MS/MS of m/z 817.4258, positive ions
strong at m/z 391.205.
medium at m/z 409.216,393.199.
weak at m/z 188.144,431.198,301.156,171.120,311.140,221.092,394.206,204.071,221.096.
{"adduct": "[2M+H]+", "formula": "C21H32N2O4S", "groups": "amide, alcohol, sulfonamide, benzene ring, piperidine", "smiles": "CCS(=O)(=O)N1CCC(C(=O)N(Cc2ccccc2)CC2(O)CCCC2)CC1", "instrument": "Bruker timsTOF Pro 2", "collision_energy": "40 eV", "ccs": "280.8"}
